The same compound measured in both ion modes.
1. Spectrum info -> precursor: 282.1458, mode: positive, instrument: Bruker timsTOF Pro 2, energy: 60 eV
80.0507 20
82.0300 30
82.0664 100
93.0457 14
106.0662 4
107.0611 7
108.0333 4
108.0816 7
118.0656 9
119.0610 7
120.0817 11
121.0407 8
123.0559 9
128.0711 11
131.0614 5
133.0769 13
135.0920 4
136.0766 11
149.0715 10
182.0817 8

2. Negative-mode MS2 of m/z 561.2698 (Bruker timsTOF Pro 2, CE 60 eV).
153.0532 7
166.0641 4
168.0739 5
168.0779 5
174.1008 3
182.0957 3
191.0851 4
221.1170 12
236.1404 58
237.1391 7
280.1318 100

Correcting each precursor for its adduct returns 281.1385 from 282.1458 as [M+H]+, 281.1385 from 561.2698 as [2M-H]-.
- Neutral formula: C13H19N3O4
- Major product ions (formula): from the [M+H]+ precursor, 128.0711 C6H10NO2+; 93.0457 C5H5N2+; 82.0664 C5H8N+; 82.0300 C4H4NO+; 80.0507 C5H6N+
- Title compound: 1-[6-methoxy-2-(methoxymethyl)pyrimidin-4-yl]piperidine-4-carboxylic acid
- SMILES: N1(c2cc(OC)nc(COC)n2)CCC(C(=O)O)CC1
